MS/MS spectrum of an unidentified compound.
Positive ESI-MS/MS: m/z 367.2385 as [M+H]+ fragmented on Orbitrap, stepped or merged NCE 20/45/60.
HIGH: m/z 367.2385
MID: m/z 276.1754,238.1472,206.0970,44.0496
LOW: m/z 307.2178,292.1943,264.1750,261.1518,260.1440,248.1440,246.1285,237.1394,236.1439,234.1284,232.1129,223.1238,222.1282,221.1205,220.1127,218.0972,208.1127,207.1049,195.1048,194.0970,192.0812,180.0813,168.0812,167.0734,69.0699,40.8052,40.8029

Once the [M+H]+ adduct is accounted for, M = 367.2385 - 1.0073 = 366.2312 Da.
Candidate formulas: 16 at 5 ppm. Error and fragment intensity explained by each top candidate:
C14H32FN6O2P +1.0 ppm, 64%
C23H30N2O2 +1.4 ppm, 87%
C13H28F2N8O2 +2.4 ppm, 64%
Result: C23H30N2O2 explains the most MS/MS signal at +1.4 ppm, RDBE 10.
Can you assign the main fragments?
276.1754 C20H22N+, loss of C3H9NO2
264.1750 C19H22N+, loss of C4H9NO2
261.1518 C19H19N+, loss of C4H12NO2
246.1285 C18H16N+, loss of C5H15NO2
238.1472 C16H18N2+, loss of C7H13O2
207.1049 C15H13N+, loss of C8H18NO2
206.0970 C15H12N+, loss of C8H19NO2
192.0812 C14H10N+, loss of C9H21NO2
44.0496 C2H6N+, loss of C21H25NO2
For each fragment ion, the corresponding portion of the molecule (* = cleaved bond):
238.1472 *c1[nH]c2cccc3c2c1CC1C3C(*)C(C)CN1C
Identified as Fumigaclavine C (C23H30N2O2); SMILES: C=CC(C)(C)c1[nH]c2cccc3c2c1CC1C3C(OC(C)=O)C(C)CN1C
Stereochemistry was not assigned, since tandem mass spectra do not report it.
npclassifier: Alkaloids > Tryptophan alkaloids
Known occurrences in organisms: Aspergillus fumigatus, Aspergillus sydowii
